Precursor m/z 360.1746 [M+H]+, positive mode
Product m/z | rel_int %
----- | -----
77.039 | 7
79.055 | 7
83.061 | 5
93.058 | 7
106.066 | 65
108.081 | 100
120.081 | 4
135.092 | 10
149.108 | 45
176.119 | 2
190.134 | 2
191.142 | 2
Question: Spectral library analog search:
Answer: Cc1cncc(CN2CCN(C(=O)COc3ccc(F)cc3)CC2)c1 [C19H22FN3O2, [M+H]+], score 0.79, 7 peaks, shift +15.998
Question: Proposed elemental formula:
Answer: C19H25N3O2S
Question: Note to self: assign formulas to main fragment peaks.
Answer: 149.108 C9H13N2+; 135.092 C8H11N2+; 108.081 C7H10N+; 106.066 C7H8N+; 77.039 C6H5+
Question: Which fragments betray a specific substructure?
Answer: 77.039 = phenyl
Question: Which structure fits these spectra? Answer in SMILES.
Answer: Cc1cncc(CN2CCN(S(=O)(=O)c3cc(C)ccc3C)CC2)c1
Question: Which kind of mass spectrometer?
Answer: Bruker timsTOF Pro 2
Question: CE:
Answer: 40 eV
Question: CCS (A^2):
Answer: 187.3
